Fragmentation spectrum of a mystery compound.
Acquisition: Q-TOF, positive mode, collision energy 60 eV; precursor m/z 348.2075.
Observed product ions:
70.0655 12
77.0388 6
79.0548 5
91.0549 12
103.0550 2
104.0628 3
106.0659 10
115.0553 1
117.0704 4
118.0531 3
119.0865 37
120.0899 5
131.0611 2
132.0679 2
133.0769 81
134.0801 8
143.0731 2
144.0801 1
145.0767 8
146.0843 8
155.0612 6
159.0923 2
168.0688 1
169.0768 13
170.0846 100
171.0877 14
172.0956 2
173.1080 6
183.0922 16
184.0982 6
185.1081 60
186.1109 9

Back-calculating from [M+H]+, 348.2075 - 1.0073 yields a neutral mass of 347.2002 Da.
Of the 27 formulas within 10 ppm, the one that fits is C22H25N3O (+1.3 ppm, RDBE 12).
Candidate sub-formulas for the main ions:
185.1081 C12H13N2+, loss of C10H13NO
183.0922 C12H11N2+, loss of C10H15NO
170.0846 C11H10N2+, loss of C11H16NO
169.0768 C11H9N2+, loss of C11H17NO
145.0767 C9H9N2+, loss of C13H17NO
133.0769 C8H9N2+, loss of C14H17NO
119.0865 C9H11+, loss of C13H15N3O
91.0549 C7H7+, loss of C15H19N3O; benzyl/tropylium
70.0655 C4H8N+, loss of C18H18N2O; pyrrolinium (proline/pyrrolidine immonium)
Portions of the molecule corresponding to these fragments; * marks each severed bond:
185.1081 *CCCC(*)c1nc2cc(C)ccc2[nH]1
183.0922 *CCCC(*)c1nc2cc(C)ccc2[nH]1
170.0846 *CCC(*)c1nc2cc(C)ccc2[nH]1
169.0768 *CCC(*)c1nc2cc(C)ccc2[nH]1
The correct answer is 2-(2,5-dimethylphenyl)-1-[2-(5-methyl-1H-1,3-benzodiazol-2-yl)pyrrolidin-1-yl]ethan-1-one, C22H25N3O, SMILES c12cc(C)ccc1[nH]c(C1CCCN1C(=O)Cc1cc(C)ccc1C)n2.
